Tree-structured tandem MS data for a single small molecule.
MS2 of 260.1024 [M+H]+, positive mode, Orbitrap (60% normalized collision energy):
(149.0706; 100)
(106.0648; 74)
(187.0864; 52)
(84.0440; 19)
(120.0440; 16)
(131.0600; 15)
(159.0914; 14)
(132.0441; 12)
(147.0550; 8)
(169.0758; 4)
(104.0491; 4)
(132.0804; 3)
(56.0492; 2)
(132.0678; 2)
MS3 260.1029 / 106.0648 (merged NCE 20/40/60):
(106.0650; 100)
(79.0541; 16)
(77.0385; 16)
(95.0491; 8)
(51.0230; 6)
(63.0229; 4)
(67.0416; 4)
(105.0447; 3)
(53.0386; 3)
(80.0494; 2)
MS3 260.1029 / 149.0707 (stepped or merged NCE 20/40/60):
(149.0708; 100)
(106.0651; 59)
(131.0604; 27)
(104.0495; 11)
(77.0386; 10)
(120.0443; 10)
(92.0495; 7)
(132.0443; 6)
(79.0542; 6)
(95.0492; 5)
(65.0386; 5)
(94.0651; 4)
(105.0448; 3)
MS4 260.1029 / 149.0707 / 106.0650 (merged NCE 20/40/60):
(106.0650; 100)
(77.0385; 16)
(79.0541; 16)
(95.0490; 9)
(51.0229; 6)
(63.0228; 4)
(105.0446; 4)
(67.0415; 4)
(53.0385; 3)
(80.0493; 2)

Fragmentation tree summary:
C13H14N3O3+, minus C6H6N2O3 gives C7H8N+
C13H14N3O3+, minus C5H5NO2 gives C8H9N2O+, minus CHNO gives C7H8N+
Neutral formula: C13H13N3O3. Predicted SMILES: Nc1ccc2c(c1)C(=O)N(C1CCC(=O)NC1=O)C2.
